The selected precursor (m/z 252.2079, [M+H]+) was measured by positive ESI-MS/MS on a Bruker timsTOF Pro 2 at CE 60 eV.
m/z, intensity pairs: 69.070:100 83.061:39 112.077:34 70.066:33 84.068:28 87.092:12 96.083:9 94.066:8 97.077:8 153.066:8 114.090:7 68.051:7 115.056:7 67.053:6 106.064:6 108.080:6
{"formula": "C14H25N3O", "groups": "amide, secondary amine, tertiary amine, piperazine, pyrrolidine", "smiles": "CC1(C(=O)N2CCN(C3CCNC3)CC2)CCC1"}
